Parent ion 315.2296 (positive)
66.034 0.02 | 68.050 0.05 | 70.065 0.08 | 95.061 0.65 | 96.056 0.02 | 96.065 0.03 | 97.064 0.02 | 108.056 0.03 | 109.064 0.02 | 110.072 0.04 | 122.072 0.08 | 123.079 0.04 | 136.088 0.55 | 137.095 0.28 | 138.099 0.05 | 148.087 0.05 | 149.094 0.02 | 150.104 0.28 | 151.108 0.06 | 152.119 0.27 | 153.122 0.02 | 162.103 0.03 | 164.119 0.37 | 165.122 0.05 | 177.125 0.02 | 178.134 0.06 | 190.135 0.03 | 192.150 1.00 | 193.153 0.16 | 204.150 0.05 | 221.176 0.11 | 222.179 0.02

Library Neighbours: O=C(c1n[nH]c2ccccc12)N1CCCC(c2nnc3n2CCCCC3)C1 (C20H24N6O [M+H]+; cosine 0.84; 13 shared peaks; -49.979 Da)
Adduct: [M+H]+
Neutral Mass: 314.2219
Candidate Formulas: C17H26N6 (+1.4 ppm), C16H30F4O (-3.0 ppm), C16H30N2O4 (+5.6 ppm), C11H28F2N6O2 (-5.9 ppm), C21H30O2 (-7.2 ppm); 10 CHNOPSFCl formulas within 10 ppm
Formula: C17H26N6
Precursor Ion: C17H27N6+
Groups: tertiary amine, piperidine, pyrazole
Smiles: Cc1n[nH]cc1CN1CCCC(c2nnc3n2CCCCC3)C1
Instrument: Bruker timsTOF Pro 2
Collision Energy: 60 eV
Ccs: 178.4
